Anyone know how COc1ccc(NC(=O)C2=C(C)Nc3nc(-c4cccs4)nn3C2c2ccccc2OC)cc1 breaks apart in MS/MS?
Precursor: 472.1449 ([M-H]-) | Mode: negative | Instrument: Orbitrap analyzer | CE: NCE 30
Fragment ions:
215.0393, 0.060 C10H7N4S-
323.0968, 1.000 C17H15N4OS-
335.0604, 0.133 C17H11N4O2S-
350.0838, 0.096
472.1450, 0.050 C25H22N5O3S-
